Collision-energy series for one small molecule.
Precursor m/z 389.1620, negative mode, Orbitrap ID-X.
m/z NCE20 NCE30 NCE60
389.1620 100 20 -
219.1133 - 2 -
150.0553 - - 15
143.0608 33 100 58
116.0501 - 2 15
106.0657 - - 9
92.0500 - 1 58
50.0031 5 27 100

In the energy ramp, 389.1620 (C22H21N4O3-) starts as the base peak and 50.0031 (C3N-) ends as it.
1. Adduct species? [M-H]-
2. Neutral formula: C22H22N4O3
3. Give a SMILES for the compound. Cc1c(NC(=O)c2cnn(-c3ccccc3)c2)cccc1C(=O)N1CCOCC1
